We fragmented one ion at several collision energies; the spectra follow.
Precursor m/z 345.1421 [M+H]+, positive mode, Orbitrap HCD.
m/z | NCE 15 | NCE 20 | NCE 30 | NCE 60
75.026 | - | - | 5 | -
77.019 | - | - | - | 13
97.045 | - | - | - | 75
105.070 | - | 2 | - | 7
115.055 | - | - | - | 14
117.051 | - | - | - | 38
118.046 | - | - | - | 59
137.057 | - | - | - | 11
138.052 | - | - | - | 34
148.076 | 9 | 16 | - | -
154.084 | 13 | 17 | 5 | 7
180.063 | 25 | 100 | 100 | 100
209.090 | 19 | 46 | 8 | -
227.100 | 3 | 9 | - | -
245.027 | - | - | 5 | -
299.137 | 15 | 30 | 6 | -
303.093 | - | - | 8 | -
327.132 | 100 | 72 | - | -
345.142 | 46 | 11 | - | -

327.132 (C16H18F3N2O2+) is most intense at low collision energy but is overtaken by 180.063 (C7H9F3NO+) at high collision energy.
{"fragments": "327.132 C16H18F3N2O2+; 299.137 C15H18F3N2O+; 209.090 C8H12F3N2O+; 180.063 C7H9F3NO+; 154.084 C6H11F3N+; 148.076 C9H10NO+; 138.052 C5H7F3N+; 137.057 C6H8F3+", "formula": "C16H19F3N2O3", "smiles": "O=C(O)C(CNC(=O)N1CCC(C(F)(F)F)CC1)c1ccccc1"}
